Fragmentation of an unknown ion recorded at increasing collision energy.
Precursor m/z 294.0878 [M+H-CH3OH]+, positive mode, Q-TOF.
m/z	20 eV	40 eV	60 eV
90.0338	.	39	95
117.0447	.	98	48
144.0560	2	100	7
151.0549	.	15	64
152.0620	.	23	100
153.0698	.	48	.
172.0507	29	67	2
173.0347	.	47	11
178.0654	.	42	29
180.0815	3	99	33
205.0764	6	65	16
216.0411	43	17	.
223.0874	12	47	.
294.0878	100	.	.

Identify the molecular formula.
C17H15N3O4
Putative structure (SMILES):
c1ccc(NC(=O)C(OC)c2ccccc2)cc1-c1noc(=O)[nH]1
